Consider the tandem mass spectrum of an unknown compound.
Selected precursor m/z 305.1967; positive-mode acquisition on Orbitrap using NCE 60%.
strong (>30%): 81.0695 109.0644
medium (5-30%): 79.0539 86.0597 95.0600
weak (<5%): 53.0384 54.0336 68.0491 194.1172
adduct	[M+H]+
neutral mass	304.1899
precursor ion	C16H25N4O2+
fragments	109.0644 C7H9O+; 95.0600 C5H7N2+; 86.0597 C4H8NO+; 81.0695 C6H9+; 79.0539 C6H7+
formula	C16H24N4O2
rdbe	7
groups	amide, lactam, imidazole
smiles	Cn1cnc(CNC(=O)C2CCCCC2N2CCCC2=O)c1
